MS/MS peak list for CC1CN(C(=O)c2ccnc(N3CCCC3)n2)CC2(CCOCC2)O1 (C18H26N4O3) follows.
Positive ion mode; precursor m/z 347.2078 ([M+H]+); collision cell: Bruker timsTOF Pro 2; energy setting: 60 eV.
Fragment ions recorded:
          mz         RA %        label
--------------------------------------
    150.1039            6     C8H12N3+
    148.0879           90     C8H10N3+
    133.0644            3
    120.0568            4      C6H6N3+
    119.0612           11      C7H7N2+
    108.0558            6      C5H6N3+
    106.0406          100      C5H4N3+
    105.0456            3      C6H5N2+
     94.0406           22      C4H4N3+
     82.0659            2       C5H8N+
     81.0452            2      C4H5N2+
     79.0295           16      C4H3N2+
Ion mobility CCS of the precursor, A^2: 190.0
